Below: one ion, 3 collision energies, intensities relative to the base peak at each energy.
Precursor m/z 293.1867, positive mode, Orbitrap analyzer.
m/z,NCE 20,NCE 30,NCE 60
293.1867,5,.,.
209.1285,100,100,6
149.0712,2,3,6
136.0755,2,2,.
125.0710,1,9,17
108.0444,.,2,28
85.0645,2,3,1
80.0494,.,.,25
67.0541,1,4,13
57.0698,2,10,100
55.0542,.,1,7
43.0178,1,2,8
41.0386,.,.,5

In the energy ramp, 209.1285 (C11H17N2O2+) starts as the base peak and 57.0698 (C4H9+) ends as it.
{"adduct": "[M+H]+", "fragments": "209.1285 C11H17N2O2+, 125.0710 C6H9N2O+, 108.0444 C6H6NO+, 80.0494 C5H6N+, 67.0541 C5H7+, 57.0698 C4H9+", "formula": "C16H24N2O3", "smiles": "CC(C)(C)C(=O)NCc1ccnc(OC2CCOCC2)c1"}
